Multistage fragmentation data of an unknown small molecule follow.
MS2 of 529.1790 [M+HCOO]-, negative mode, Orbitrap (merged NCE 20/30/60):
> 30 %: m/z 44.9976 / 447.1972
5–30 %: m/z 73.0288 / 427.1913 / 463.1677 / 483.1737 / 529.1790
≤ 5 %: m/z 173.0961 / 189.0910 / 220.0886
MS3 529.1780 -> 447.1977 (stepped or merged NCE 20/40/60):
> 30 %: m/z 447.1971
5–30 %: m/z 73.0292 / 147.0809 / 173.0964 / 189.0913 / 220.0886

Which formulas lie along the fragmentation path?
C26H32ClF2O7- -(CH3ClO2)-> C25H29F2O5-
Which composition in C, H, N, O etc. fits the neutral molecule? C25H31ClF2O5
Proposed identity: Halobetasol propionate
Compound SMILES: CCC(=O)OC1(C(=O)CCl)C(C)CC2C3CC(F)C4=CC(=O)C=CC4(C)C3(F)C(O)CC21C
